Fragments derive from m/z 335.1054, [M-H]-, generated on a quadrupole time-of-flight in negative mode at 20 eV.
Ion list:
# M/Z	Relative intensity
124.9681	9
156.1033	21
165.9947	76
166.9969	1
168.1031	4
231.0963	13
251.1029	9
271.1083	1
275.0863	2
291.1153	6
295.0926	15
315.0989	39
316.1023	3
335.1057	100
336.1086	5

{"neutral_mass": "336.1119", "precursor_ion": "C14H18F3N2O2S-", "neutral_losses": "FH (hydrogen fluoride) to 315.0989", "formula": "C14H19F3N2O2S", "rdbe": "5", "groups": "carboxylic acid, tertiary amine, piperidine, thiazole, trifluoromethyl", "smiles": "Cc1nc(C(F)(F)F)c(CN2C(C)CCC(C(=O)O)C2C)s1"}
